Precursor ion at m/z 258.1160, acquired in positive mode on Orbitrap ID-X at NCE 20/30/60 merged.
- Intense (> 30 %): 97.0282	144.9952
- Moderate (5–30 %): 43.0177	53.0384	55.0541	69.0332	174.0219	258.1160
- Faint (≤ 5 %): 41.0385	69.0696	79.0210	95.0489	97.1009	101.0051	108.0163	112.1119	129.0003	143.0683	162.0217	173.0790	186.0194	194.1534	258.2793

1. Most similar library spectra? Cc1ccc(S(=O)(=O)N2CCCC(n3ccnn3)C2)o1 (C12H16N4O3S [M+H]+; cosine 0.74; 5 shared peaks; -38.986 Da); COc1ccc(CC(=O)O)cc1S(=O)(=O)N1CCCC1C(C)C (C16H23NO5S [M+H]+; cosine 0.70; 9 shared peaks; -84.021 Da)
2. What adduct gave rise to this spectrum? [M+H]+
3. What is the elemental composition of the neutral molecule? C12H19NO3S
4. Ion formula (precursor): C12H20NO3S+
5. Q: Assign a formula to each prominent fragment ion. 174.0219 C6H8NO3S+, 144.9952 C5H5O3S+, 97.1009 C7H13+, 69.0332 C4H5O+, 55.0541 C4H7+, 53.0384 C4H5+
6. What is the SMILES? O=S(=O)(c1ccc(C)o1)N1CC(CC)(CC)C1
